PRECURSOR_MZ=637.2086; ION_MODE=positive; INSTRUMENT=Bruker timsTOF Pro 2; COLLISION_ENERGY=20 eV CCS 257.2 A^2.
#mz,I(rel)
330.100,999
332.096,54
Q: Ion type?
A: [2M+Na]+
Q: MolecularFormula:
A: C13H17N5O2S
Q: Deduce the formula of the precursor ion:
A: C26H34N10NaO4S2+
